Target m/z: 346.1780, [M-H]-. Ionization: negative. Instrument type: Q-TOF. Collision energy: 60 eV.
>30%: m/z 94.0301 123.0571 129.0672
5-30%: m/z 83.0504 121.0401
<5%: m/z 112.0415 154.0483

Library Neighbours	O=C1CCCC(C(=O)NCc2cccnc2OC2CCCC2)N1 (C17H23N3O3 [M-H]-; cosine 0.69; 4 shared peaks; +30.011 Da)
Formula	C18H25N3O4
Smiles	c1ccnc(OC2CCCC2)c1CNC(=O)C1COCCN1C(C)=O
